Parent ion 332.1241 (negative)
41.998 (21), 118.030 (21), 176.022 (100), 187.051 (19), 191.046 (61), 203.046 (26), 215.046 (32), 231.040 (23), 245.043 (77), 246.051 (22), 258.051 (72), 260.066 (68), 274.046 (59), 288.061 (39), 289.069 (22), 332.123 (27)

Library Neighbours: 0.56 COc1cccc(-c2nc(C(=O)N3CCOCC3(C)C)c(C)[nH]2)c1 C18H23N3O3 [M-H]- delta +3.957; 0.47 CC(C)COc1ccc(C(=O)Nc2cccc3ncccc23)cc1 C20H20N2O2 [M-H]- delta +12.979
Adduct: [M-H]-
Candidate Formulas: C11H20ClN7O3 (-0.7 ppm), C19H24ClNS (-1.3 ppm), C16H19N3O5 (-3.3 ppm), C9H24N3O8P (+3.8 ppm), C22H17F2N (-4.6 ppm); 25 CHNOPSFCl formulas within 5 ppm
Formula: C16H19N3O5
Rdbe: 9
Class: Organoheterocyclic compounds > Diazines > Pyrimidines and pyrimidine derivatives
Smiles: COC1=Cc2c(nc3n(c2=O)C(C)C(=O)NC3(O)C(C)C)OC=C1
Instrument: Orbitrap ID-X, MSn scans merged into one pseudo-MS2
Collision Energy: NCE 15/20/30/40/60 merged
